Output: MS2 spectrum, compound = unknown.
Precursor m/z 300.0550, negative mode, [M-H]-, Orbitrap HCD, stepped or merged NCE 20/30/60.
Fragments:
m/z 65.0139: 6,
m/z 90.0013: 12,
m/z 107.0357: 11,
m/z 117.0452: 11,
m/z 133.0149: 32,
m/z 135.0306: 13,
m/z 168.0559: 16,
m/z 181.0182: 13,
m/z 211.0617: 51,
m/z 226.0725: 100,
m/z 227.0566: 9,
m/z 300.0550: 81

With [M-H]- as the ion type, we get M = 300.0550 + 1.0073 = 301.0623.
Entry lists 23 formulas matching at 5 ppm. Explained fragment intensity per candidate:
C8H12ClN9S -0.7 ppm, 70%
C8H11F4N5OS +0.8 ppm, 85%
C13H11N5O2S -3.6 ppm, 100%
The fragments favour C13H11N5O2S (-3.6 ppm; RDBE 11).
Working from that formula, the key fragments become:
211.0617 C11H7N4O-, loss of C2H3NOS
181.0182 C6H5N4OS-, loss of C7H5NO
135.0306 C5H3N4O-, loss of C8H7NOS
133.0149 C5HN4O-, loss of C8H9NOS
107.0357 C4H3N4-, loss of C9H7NO2S
90.0013 C2H4NOS-, loss of C11H6N4O
These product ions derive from c12cn[nH]c1nc(SCC(N)=O)n(-c1ccccc1)c2=O, molecular formula C13H11N5O2S.
